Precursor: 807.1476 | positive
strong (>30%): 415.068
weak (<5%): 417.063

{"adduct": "[2M+Na]+", "formula": "C19H13ClN6O2", "precursor_ion": "C38H26Cl2N12NaO4+", "instrument": "Bruker timsTOF Pro 2", "collision_energy": "60 eV", "ccs": "269.3"}
